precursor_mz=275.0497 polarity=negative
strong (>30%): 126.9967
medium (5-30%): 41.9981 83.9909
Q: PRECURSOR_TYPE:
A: [M-H]-
Q: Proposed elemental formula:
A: C13H12N2O3S
Q: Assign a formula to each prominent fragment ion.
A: 126.9967 C4H3N2OS-, 83.9909 C3H2NS-, 41.9981 CNO-
Q: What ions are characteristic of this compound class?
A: 41.9981 = cyanate
Q: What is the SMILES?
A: O=C(NCC(C(=O)O)c1ccccc1)c1cscn1
Q: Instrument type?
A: Orbitrap ID-X
Q: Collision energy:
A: NCE 20
